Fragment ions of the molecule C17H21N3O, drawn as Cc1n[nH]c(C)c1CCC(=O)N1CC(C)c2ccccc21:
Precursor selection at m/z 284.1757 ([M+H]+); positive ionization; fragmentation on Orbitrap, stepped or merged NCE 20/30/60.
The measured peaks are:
Strong [> 30 %]:
109.076 [C6H9N2+], 151.087 [C8H11N2O+], 284.176 [C17H22N3O+]
Medium [5–30 %]:
68.049 [C4H6N+], 134.096 [C9H12N+]
Weak [≤ 5 %]:
42.034 [C2H4N+], 97.076 [C5H9N2+], 106.065 [C7H8N+]
